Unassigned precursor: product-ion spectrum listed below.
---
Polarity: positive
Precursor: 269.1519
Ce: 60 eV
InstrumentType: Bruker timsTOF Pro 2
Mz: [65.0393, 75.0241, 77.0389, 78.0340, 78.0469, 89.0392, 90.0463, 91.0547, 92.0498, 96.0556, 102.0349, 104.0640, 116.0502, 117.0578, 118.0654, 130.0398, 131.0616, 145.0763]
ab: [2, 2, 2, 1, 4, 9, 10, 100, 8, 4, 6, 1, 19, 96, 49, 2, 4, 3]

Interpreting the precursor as [M+H]+ gives M = 269.1519 - 1.0073, i.e. 268.1446 Da.
The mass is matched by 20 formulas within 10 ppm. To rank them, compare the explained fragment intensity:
C11H17FN6O -0.6 ppm, 100%
C14H16N6 +3.7 ppm, 100%
C11H20N6S -8.9 ppm, 100%
C13H21ClN4 -3.2 ppm, 89%
Tied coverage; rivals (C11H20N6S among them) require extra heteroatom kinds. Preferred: C14H16N6, +3.7 ppm, RDBE 10.
Which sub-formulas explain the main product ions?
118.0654 C8H8N+, loss of C6H9N5
117.0578 C8H7N+, loss of C6H10N5
116.0502 C8H6N+, loss of C6H11N5
91.0547 C7H7+, loss of C7H10N6; benzyl/tropylium
90.0463 C7H6+, loss of C7H11N6
Substructures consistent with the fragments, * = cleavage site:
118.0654 *NCc1ccc(*)c(C)c1
117.0578 *NCc1ccc(*)c(C)c1
116.0502 *NCc1ccc(*)c(C)c1
91.0547 *c1ccc(*)c(C)c1
These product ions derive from Cc1cc(CNc2ccnn2C)ccc1-n1cncn1, molecular formula C14H16N6.
